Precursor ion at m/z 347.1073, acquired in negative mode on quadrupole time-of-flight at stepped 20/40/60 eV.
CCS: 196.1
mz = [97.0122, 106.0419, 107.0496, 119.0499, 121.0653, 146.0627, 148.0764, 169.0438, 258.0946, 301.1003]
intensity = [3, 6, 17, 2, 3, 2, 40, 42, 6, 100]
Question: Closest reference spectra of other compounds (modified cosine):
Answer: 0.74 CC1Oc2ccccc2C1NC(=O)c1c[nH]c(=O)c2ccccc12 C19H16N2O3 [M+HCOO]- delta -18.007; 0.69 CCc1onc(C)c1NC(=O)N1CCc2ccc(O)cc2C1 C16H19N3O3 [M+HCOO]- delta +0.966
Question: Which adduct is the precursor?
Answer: [M+HCOO]-
Question: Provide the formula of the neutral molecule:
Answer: C16H18N2O2S
Question: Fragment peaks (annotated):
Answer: 301.1003 C16H17N2O2S-, 258.0946 C15H16NOS-, 169.0438 C7H9N2OS-, 148.0764 C9H10NO-, 107.0496 C7H7O-
Question: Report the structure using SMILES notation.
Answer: Cc1ccsc1CNC(=O)NC1COc2ccccc2C1
